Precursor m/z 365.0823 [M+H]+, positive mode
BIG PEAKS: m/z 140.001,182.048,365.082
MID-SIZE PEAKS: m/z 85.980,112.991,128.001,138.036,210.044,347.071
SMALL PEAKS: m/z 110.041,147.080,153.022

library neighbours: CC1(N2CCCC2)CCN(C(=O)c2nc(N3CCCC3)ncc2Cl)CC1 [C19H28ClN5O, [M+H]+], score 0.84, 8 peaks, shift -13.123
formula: C16H14ClFN4O3
precursor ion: C16H15ClFN4O3+
fragments: 347.071 C16H13ClFN4O2+, 182.048 C8H9ClN3+, 153.022 C7H6ClN2+, 140.001 C5H3ClN3+, 138.036 C7H5FNO+, 128.001 C4H3ClN3+, 112.991 C4H2ClN2+
groups: carboxylic acid, amide, benzene ring, pyrrolidine, pyrimidine, aryl fluoride, aryl chloride
smiles: O=C(O)c1ccc(F)c(NC(=O)c2nc(N3CCCC3)ncc2Cl)c1
instrument: Bruker timsTOF Pro 2
collision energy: 20/40/60 eV combined
ccs: 184.7
